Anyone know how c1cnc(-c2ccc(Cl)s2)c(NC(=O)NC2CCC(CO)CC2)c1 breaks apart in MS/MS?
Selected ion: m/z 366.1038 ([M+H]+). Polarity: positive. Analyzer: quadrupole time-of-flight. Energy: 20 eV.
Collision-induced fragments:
130.123(29%), 211.010(21%), 236.989(81%), 366.104(100%).
